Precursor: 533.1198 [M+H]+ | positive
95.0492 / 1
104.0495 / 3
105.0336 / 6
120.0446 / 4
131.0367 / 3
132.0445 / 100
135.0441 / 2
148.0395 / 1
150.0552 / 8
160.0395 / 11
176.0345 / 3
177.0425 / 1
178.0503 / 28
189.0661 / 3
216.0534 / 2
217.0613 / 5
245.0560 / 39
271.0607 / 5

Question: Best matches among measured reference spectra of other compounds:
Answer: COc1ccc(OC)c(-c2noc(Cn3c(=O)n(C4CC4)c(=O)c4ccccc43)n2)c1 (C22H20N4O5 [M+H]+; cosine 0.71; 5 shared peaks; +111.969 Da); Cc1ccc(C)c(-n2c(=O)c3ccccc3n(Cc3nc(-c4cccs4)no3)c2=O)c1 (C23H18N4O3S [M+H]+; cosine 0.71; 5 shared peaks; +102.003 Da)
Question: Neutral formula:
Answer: C27H20N2O10
Question: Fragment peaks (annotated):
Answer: 245.0560 C12H9N2O4+, 178.0503 C9H8NO3+, 132.0445 C8H6NO+
Question: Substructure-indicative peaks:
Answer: 105.0336 = benzoyl
Question: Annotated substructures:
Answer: ester; lactam; imide; aldehyde; phenol; methoxy; benzene ring
Question: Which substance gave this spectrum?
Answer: Dethiosecoemestrin
Question: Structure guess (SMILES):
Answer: C1(OC(=O)c2ccc(OC)c(Oc3cc(C=O)ccc3O)c2)C=COC=C2C=C3C(=O)N(C)C(=O)C(=O)N3C21
Question: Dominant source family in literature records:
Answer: Trichocomaceae
Question: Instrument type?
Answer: Orbitrap ID-X
Question: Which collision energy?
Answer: NCE 60%
